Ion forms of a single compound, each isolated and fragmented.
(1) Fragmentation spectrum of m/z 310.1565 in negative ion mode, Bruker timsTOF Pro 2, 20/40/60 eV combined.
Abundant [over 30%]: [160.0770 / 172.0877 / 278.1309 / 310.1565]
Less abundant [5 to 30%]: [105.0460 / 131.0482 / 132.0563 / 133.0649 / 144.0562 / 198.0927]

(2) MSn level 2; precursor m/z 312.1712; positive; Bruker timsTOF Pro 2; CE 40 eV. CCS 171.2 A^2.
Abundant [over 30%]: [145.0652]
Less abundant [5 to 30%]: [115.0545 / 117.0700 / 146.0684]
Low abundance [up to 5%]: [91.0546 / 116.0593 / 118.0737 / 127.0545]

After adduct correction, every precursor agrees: 311.1638 from 310.1565 as [M-H]-, 311.1639 from 312.1712 as [M+H]+.
Formula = C18H21N3O2
Fragments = from the [M-H]- precursor, 278.1309 C17H16N3O-, 198.0927 C13H12NO-, 172.0877 C10H10N3-, 160.0770 C10H10NO-, 132.0563 C7H6N3-
Smiles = c12ccccc1OCC(CN1CC(OC)CC1c1ncc[nH]1)=C2
